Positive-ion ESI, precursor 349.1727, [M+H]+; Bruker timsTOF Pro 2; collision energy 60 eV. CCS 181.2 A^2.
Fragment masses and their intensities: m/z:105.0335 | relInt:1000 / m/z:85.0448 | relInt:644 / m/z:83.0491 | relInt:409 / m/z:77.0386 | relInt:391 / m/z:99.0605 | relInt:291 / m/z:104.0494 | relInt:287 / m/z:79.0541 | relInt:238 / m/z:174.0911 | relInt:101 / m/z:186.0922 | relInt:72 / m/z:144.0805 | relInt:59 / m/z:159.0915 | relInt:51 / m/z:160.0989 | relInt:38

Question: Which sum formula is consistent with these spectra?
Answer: C19H22F2N2O2
Question: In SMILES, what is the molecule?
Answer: Cc1oc(-c2ccccc2)nc1CCNC(=O)CC1CCC(F)(F)C1
